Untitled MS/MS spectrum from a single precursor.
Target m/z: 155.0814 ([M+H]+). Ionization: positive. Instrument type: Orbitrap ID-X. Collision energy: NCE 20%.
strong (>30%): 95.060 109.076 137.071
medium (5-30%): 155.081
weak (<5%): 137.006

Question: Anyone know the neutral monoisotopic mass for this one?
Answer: 154.0742
Question: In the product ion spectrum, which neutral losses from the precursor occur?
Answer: H2O (water) to 137.071; CH2O2 (formic acid (or H2O + CO)) to 109.076; C2H4O2 (acetic acid) to 95.060
Question: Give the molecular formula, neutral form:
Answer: C7H10N2O2
Question: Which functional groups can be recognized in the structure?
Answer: carboxylic acid; pyrazole
Question: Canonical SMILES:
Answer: Cn1ccc(CCC(=O)O)n1
Question: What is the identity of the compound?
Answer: 3-(1-methyl-1H-pyrazol-3-yl)propanoic acid
